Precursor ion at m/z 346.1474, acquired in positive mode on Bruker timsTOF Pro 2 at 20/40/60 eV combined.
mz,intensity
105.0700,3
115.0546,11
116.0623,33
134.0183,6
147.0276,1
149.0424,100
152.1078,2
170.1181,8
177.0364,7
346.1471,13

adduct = [M+H]+
neutral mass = 345.1399
candidate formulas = C19H23NO3S (+0.8 ppm), C20H16FN5 (+3.3 ppm), C16H21F2NO5 (+3.9 ppm), C15H23NO8 (-6.5 ppm), C11H20ClN9O2 (-7.9 ppm); 58 CHNOPSFCl formulas within 10 ppm
formula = C19H23NO3S
precursor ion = C19H24NO3S+
fragments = 177.0364 C10H9OS+; 170.1181 C9H16NO2+; 149.0424 C9H9S+; 134.0183 C8H6S+; 116.0623 C9H8+; 115.0546 C9H7+
smiles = O=C(O)C1CCN(C(=O)C2CCSc3ccccc32)C2CCCC12
